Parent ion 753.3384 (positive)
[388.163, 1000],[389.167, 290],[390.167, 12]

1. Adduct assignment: [2M+Na]+
2. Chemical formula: C21H23N3O3
3. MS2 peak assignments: 388.163 C21H23N3NaO3+
4. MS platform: Bruker timsTOF Pro 2
5. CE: 40 eV
6. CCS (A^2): 285.7
